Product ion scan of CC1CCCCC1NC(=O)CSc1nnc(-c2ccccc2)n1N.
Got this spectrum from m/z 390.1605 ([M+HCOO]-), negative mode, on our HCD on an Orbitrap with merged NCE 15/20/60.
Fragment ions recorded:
strong (>30%): 344.1538 [C17H22N5OS-]
medium (5-30%): 44.9976 57.9751 [CNS-] 158.0590 175.0201 190.0311 191.0389 [C8H7N4S-] 255.1605
weak (<5%): 72.9747 [C2HOS-] 159.0667 176.0279 184.0792
